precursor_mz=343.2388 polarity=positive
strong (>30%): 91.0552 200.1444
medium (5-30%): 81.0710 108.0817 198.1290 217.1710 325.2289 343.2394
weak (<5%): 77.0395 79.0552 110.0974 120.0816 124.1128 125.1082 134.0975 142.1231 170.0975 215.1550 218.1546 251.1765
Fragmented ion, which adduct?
[M+H]+
Elemental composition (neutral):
C21H30N2O2
Can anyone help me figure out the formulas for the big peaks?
325.2289 C21H29N2O+, 217.1710 C14H21N2+, 200.1444 C14H18N+, 198.1290 C14H16N+, 108.0817 C7H10N+, 91.0552 C7H7+, 81.0710 C6H9+, 79.0552 C6H7+
Structure, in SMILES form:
O=C(NC1CCC2CN(Cc3ccccc3)CC21)C1CCC(O)CC1
Which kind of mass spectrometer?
Bruker timsTOF Pro 2
CE:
40 eV
CCS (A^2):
190.5
